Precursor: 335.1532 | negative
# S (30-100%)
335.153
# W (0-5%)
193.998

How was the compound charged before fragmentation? [M-H]-. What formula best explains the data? C18H25ClN2O2. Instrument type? Orbitrap ID-X. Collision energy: merged NCE 20/30/60.
